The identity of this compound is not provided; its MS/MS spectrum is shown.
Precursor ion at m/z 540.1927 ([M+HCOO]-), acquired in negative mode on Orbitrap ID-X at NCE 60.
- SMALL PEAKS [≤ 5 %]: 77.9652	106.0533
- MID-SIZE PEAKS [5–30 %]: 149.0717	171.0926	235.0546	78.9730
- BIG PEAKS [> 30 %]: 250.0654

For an [M+HCOO]- ion, the uncharged species has mass 540.1927 - 44.9982 = 495.1945 Da.
Formula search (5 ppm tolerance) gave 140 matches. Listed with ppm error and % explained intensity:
C25H35ClFN3S2 0.0 ppm, 100%
C20H32F3N5O2S2 -0.9 ppm, 100%
C25H29N5O4S +1.0 ppm, 100%
Parsimony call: C25H29N5O4S (+1.0 ppm, RDBE 14) beats C25H35ClFN3S2, which covers the fragments equally but needs more heteroatom kinds.
Reading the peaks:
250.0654 C11H12N3O2S-, loss of C15H18N2O4
235.0546 C11H11N2O2S-, loss of C15H19N3O4
171.0926 C11H11N2-, loss of C15H19N3O6S
149.0717 C8H9N2O-, loss of C18H21N3O5S
78.9730 HNO2S-, loss of C26H29N4O4
Possible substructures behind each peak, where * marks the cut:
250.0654 *N(*)S(=O)(=O)c1c(C)nn(-c2ccccc2)c1C
235.0546 *S(=O)(=O)c1c(C)nn(-c2ccccc2)c1C
171.0926 *c1c(C)nn(-c2ccccc2)c1C
149.0717 *Nc1ccc(NC(C)=O)cc1
Here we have 1-[(3,5-DIMETHYL-1-PHENYL-1H-PYRAZOL-4-YL)SULFONYL]-N-(4-ACETAMIDOPHENYL)PIPERIDINE-4-CARBOXAMIDE, C25H29N5O4S, whose SMILES is CC(=O)Nc1ccc(NC(=O)C2CCN(S(=O)(=O)c3c(C)nn(-c4ccccc4)c3C)CC2)cc1.
